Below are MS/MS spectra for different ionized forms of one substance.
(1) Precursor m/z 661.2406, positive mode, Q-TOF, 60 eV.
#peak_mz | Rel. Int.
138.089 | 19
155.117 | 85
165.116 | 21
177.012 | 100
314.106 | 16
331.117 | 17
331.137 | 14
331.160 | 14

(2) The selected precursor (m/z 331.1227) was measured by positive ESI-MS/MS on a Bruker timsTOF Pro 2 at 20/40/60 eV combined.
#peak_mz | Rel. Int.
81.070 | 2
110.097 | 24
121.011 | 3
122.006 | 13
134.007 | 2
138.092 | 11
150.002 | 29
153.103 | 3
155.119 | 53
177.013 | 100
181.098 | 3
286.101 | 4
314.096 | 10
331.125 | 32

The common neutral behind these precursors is 330.1167 from 661.2406 as [2M+H]+, 330.1154 from 331.1227 as [M+H]+.
Anyone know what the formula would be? C16H18N4O2S. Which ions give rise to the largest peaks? from the [2M+H]+ precursor, 177.012 C8H5N2OS+, 155.117 C8H15N2O+. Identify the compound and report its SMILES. NC(=O)C12CCCC1CN(C(=O)c1c[nH]nc1-c1ccsc1)C2.
